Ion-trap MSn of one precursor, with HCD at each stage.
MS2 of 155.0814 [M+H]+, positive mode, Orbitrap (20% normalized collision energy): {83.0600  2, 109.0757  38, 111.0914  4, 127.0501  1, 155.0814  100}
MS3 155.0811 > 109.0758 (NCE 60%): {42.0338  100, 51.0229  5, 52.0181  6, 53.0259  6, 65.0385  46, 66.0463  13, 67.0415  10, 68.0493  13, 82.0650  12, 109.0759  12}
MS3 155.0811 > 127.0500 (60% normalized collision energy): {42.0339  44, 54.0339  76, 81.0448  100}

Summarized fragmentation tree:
C7H11N2O2+ -(CH2O2)-> C6H9N2+
C7H11N2O2+ -(C2H4)-> C5H7N2O2+
{"formula": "C7H10N2O2", "smiles": "Cc1cc(CC(=O)O)n(C)n1"}
